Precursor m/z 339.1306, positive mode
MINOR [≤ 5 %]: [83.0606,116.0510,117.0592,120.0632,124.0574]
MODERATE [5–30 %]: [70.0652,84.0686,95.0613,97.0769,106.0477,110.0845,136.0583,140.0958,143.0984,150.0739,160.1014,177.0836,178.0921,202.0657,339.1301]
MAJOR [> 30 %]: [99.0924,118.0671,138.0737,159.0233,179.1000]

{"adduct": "[M+H]+", "formula": "C12H20F2N4O3S", "fragments": "179.1000 C7H13F2N2O+, 177.0836 C7H11F2N2O+, 160.1014 C7H13FN2O+, 140.0958 C7H12N2O+, 118.0671 C5H9FNO+, 99.0924 C5H11N2+, 97.0769 C5H9N2+, 84.0686 C4H8N2+", "smiles": "Cc1nc(S(=O)(=O)N2CCN(CC(F)(F)CO)CC2)cn1C", "name": "3-{4-[(1,2-dimethyl-1H-imidazol-4-yl)sulfonyl]piperazin-1-yl}-2,2-difluoropropan-1-ol", "instrument": "Bruker timsTOF Pro 2", "collision_energy": "40 eV", "ccs": "170.2"}
